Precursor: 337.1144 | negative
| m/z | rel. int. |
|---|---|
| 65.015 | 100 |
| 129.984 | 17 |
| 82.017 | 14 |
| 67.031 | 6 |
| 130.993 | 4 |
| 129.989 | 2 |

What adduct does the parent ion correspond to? [M-H]-. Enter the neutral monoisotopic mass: 338.1213. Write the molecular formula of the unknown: C15H19FN4O2S. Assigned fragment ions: 130.993 C3H3N2O2S-, 129.984 C3H2N2O2S-. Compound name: 1-[(4-fluoro-3-methylphenyl)methyl]-4-(1H-pyrazole-3-sulfonyl)piperazine. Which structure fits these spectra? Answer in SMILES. Cc1cc(CN2CCN(S(=O)(=O)c3cc[nH]n3)CC2)ccc1F. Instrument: Bruker timsTOF Pro 2. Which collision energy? 60 eV. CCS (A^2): 180.8.
